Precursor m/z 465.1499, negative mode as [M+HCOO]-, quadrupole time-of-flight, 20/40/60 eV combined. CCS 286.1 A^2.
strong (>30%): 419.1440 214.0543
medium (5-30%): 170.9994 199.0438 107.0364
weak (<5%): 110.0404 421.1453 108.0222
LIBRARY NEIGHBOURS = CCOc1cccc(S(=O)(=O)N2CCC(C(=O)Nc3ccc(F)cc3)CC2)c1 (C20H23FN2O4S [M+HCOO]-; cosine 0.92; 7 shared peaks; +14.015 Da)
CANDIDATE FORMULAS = C19H27F3N2OS2 (0.0 ppm), C21H25FN2O4S (-0.5 ppm), C20H30ClFO4S (-4.9 ppm), C25H25O4P (+6.3 ppm); 189 CHNOPSFCl formulas within 10 ppm
FORMULA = C21H25FN2O4S
SMILES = CCCOc1ccc(S(=O)(=O)N2CCC(C(=O)Nc3ccc(F)cc3)CC2)cc1
